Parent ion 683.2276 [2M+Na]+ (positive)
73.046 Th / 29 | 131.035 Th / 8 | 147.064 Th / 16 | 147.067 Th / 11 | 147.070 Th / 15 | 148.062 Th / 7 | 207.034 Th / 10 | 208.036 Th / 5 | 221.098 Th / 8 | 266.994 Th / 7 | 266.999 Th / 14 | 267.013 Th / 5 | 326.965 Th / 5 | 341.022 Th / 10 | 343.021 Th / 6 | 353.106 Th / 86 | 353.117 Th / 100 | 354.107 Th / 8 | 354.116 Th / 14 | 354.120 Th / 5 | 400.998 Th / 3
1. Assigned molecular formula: C15H17F3N2O3
2. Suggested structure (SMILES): CN(CC(=O)NC1CC1)C(=O)Cc1ccc(OC(F)(F)F)cc1
3. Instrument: Bruker timsTOF Pro 2
4. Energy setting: 60 eV
5. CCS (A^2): 242.8
